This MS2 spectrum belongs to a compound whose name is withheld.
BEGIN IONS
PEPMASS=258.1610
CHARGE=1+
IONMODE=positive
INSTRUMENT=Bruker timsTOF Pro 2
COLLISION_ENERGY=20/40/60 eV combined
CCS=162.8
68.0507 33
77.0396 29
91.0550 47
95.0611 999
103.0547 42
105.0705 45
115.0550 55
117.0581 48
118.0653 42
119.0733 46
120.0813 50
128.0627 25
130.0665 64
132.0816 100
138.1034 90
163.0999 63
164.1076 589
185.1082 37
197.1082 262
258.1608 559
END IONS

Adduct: [M+H]+
Formula: C15H19N3O
Rdbe: 8
Groups: tertiary amine; benzene ring; morpholine; pyrazole
Smiles: Cc1c[nH]nc1CN1CCOC(c2ccccc2)C1
Name: 4-[(4-methyl-1H-pyrazol-3-yl)methyl]-2-phenylmorpholine
